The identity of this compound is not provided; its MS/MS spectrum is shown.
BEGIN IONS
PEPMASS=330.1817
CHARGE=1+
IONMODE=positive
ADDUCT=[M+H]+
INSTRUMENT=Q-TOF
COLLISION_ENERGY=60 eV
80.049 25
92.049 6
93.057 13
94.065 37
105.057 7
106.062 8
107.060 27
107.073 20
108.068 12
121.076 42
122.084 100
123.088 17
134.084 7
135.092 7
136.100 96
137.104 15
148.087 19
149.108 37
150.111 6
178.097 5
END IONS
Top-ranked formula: C18H23N3O3
Can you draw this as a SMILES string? CCc1ccc(C2COCCN2C(=O)c2ccnc(N(C)C)c2)o1
Any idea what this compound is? 4-[3-(5-ethylfuran-2-yl)morpholine-4-carbonyl]-N,N-dimethylpyridin-2-amine
